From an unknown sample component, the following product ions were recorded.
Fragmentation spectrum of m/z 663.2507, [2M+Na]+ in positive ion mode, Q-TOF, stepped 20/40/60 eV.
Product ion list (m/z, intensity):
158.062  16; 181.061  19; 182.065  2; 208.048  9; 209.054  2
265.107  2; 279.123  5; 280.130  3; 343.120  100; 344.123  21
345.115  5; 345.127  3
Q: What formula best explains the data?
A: C15H20N4O2S
Q: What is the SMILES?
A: c1cn(-c2ccccc2)nc1NC(=O)N(C)C(C)CS(C)=O
